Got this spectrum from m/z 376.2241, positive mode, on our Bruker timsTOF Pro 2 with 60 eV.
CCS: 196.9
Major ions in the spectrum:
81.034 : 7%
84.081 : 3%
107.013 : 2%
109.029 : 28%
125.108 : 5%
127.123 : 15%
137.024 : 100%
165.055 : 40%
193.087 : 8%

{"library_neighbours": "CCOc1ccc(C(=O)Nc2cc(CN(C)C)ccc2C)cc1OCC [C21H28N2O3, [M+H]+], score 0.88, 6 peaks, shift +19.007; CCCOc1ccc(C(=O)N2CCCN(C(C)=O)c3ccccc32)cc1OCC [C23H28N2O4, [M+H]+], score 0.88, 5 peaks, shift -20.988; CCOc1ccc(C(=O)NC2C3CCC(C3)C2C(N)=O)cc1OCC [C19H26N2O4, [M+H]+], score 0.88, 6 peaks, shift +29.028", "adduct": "[M+H]+", "neutral_mass": "375.2158", "candidate_formulas": "C23H28F3N (-1.5 ppm), C18H34NO5P (-1.7 ppm), C18H34FN3S2 (-2.7 ppm), C20H29N3O4 (+2.7 ppm); 40 CHNOPSFCl formulas within 10 ppm", "formula": "C20H29N3O4", "precursor_ion": "C20H30N3O4+", "fragments": "193.087 C11H13O3+; 165.055 C9H9O3+; 127.123 C7H15N2+; 125.108 C7H13N2+; 81.034 C5H5O+", "smiles": "CCOc1ccc(C(=O)NCC(=O)N2CCN3CCCC3C2)cc1OCC"}
